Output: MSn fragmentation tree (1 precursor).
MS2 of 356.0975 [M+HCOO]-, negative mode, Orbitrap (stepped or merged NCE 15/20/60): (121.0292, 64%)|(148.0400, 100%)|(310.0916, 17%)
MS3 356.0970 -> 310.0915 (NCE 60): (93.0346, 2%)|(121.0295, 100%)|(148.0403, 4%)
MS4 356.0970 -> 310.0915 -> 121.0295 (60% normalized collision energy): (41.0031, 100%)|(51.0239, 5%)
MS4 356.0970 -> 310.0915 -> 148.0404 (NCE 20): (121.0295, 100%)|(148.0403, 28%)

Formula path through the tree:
C15H18NO9- -(CH2O2)-> C14H16NO7- -(C7H11NO5)-> C7H5O2-
C15H18NO9- -(CH2O2)-> C14H16NO7- -(C6H10O5)-> C8H6NO2-
1. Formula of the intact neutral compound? C14H17NO7
2. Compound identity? Ehretioside B
3. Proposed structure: N#CCc1ccc(O)cc1OC1OC(CO)C(O)C(O)C1O
4. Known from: Ehretia philippinensis
